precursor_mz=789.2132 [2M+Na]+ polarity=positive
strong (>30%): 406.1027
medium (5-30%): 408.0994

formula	C20H21N3OS2
precursor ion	C40H42N6NaO2S4+
fragments	406.1027 C20H21N3NaOS2+
instrument	Bruker timsTOF Pro 2
collision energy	20 eV
ccs	280.8
